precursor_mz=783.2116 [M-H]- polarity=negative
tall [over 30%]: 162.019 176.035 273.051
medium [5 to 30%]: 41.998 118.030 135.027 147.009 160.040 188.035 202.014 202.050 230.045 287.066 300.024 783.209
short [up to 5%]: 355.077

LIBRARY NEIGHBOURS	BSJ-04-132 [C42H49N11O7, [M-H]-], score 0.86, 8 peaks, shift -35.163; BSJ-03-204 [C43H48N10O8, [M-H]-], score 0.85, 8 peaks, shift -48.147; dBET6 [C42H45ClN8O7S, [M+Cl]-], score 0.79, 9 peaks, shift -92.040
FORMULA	C38H37ClN8O7S
FRAGMENTS	162.019 C8H4NO3-, 160.040 C9H6NO2-, 147.009 C8H3O3-, 118.030 C7H4NO-, 41.998 CNO-
DIAGNOSTIC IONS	41.998 = cyanate
GROUPS	amide, imide, benzene ring, thiophene, aryl chloride
SMILES	Cc1sc2c(c1C)C(c1ccc(Cl)cc1)=NC(CC(=O)NCCCCNC(=O)COc1cccc3c1C(=O)N(C1CCC(=O)NC1=O)C3=O)c1nnc(C)n1-2
NAME	dBET1
INSTRUMENT	Orbitrap ID-X, MSn scans merged into one pseudo-MS2
COLLISION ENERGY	merged NCE 20/30/40/60
